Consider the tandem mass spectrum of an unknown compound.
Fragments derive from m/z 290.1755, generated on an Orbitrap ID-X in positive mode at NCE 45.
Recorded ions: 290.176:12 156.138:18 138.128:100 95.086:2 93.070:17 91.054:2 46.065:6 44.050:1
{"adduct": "[M]+", "precursor_ion": "C17H24NO3+", "fragments": "156.138 C9H18NO+, 138.128 C9H16N+, 93.070 C7H9+, 46.065 C2H8N+", "diagnostic_ions": "91.054 = benzyl/tropylium", "formula": "C17H24NO3+", "class": "Alkaloids and derivatives / Tropane alkaloids", "groups": "ester; alcohol; quaternary ammonium; benzene ring; piperidine; pyrrolidine", "smiles": "C[N+]1(C)C2CCC1CC(OC(=O)C(O)c1ccccc1)C2", "name": "Methylhomatropine"}
